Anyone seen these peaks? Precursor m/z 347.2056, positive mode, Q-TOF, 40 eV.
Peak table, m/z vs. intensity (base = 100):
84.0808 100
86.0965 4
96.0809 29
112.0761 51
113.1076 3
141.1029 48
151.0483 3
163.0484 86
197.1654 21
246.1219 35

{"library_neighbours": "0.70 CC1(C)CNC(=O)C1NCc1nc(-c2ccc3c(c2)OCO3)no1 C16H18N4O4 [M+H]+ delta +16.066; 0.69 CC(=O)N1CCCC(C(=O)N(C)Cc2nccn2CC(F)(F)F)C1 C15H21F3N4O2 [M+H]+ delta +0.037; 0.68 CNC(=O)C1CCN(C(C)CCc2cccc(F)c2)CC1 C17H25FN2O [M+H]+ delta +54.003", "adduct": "[M+H]+", "neutral_mass": "346.1980", "formula": "C16H25F3N4O", "groups": "amide; tertiary amine; piperidine; imidazole; trifluoromethyl", "smiles": "CC(C)(C)NC(=O)C1CCCCN1Cc1nccn1CC(F)(F)F"}
